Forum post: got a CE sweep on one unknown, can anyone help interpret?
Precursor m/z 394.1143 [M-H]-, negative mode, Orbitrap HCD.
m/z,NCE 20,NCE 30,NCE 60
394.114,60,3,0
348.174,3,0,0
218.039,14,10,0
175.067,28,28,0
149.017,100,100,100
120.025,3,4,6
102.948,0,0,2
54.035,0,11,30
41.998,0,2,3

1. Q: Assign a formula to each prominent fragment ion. 218.039 C10H8N3OS-; 175.067 C10H8FN2-; 149.017 C7H5N2S-; 54.035 C3H4N-
2. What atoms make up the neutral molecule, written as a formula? C20H18FN5OS
3. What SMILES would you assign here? Cn1nc(-c2ccc(F)cc2)cc1C(=O)NCCn1ccc(-c2ccsc2)n1
